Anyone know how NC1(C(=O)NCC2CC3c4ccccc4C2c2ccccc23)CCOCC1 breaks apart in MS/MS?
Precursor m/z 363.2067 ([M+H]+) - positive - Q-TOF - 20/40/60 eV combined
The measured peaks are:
82.065 4 C5H8N+
91.054 5 C7H7+
100.076 67 C5H10NO+
138.092 28 C8H12NO+
178.078 50 C14H10+
191.086 9 C15H11+
204.094 5 C16H12+
219.118 24 C17H15+
236.144 37 C17H18N+
248.144 7 C18H18N+
316.171 46 C22H22NO+
334.181 5 C22H24NO2+
346.181 26 C23H24NO2+
363.207 100 C23H27N2O2+
Ion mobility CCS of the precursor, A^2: 189.0
